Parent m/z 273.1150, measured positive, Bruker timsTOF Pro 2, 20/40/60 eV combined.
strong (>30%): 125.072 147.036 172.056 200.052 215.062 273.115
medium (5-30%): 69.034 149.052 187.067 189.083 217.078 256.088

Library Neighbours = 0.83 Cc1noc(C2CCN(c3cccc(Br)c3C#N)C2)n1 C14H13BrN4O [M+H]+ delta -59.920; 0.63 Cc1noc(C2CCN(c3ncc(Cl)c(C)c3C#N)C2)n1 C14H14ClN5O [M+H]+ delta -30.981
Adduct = [M+H]+
Neutral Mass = 272.1073
Candidate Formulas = C11H22F2OS2 (-1.1 ppm), C14H13FN4O (+1.4 ppm), C10H18F2O6 (+2.1 ppm), C11H19F3O2S (+7.1 ppm); 27 CHNOPSFCl formulas within 10 ppm
Formula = C14H13FN4O
Groups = aniline nitrogen, nitrile, benzene ring, pyrrolidine, aryl fluoride
Smiles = Cc1noc(C2CCN(c3cccc(F)c3C#N)C2)n1
